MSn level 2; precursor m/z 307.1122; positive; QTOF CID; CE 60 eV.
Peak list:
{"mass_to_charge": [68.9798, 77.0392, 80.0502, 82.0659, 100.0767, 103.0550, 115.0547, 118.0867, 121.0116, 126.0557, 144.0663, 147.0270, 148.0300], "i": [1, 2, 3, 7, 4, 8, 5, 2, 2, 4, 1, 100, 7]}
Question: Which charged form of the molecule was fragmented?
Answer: [M+H]+
Question: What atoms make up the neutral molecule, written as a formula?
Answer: C15H18N2O3S
Question: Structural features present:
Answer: alcohol; urea; benzene ring; pyrrolidine; thiophene
Question: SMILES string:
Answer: O=C(NCc1cc2ccccc2s1)N1CC(O)CC1CO
